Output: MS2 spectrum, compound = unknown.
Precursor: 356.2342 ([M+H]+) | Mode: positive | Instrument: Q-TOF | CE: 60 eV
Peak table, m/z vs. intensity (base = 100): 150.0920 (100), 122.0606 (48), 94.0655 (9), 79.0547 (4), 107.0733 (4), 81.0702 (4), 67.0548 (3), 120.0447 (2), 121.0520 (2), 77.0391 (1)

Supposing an [M+H]+ ion, M works out to 356.2342 - 1.0073 = 355.2269 Da.
Even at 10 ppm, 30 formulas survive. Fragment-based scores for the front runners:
C18H30FN3O3 -0.6 ppm, 99%
C19H34NO3P -2.0 ppm, 99%
C21H29N3O2 +2.7 ppm, 99%
Parsimony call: C21H29N3O2 (+2.7 ppm, RDBE 9) beats C18H30FN3O3, which covers the fragments equally but needs more heteroatom kinds.
Top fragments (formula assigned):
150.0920 C9H12NO+, loss of C12H18N2O
122.0606 C7H8NO+, loss of C14H22N2O
107.0733 C7H9N+, loss of C14H21N2O2
94.0655 C6H8N+, loss of C15H22N2O2
79.0547 C6H7+, loss of C15H23N3O2
Here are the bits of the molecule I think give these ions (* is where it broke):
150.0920 *C(=O)c1cc(C)n(CC)c1C
122.0606 *C(=O)c1cc(C)n(*)c1C
94.0655 *c1cc(C)n(*)c1C
79.0547 *c1ccccc1*
Best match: 1-ethyl-N-[(4-ethyl-3,4-dihydro-2H-1,4-benzoxazin-2-yl)methyl]-N,2,5-trimethyl-1H-pyrrole-3-carboxamide (C21H29N3O2), SMILES CCN1CC(CN(C)C(=O)c2cc(C)n(CC)c2C)Oc2ccccc21
